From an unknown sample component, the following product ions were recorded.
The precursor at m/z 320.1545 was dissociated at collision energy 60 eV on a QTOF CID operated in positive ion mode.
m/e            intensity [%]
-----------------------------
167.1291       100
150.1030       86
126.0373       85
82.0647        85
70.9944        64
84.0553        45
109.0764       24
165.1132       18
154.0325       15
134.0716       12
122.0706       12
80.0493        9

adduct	[M+H]+
formula	C15H21N5OS
smiles	n1c(CC(=O)N2CCC(c3nncn3C)CC2)csc1CC
